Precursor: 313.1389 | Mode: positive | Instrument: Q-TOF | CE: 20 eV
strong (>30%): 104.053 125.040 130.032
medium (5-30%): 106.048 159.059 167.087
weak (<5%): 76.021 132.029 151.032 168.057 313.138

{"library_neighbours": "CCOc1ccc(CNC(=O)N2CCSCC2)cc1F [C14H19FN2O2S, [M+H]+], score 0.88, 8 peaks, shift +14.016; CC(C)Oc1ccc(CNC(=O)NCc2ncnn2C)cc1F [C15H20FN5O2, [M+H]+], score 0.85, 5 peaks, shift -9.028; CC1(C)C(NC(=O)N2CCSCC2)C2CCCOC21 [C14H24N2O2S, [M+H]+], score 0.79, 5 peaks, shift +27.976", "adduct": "[M+H]+", "formula": "C15H21FN2O2S", "fragments": "167.087 C10H12FO+, 159.059 C6H11N2OS+, 130.032 C5H8NOS+, 125.040 C7H6FO+, 104.053 C4H10NS+", "smiles": "CC(C)Oc1ccc(CNC(=O)N2CCSCC2)cc1F"}
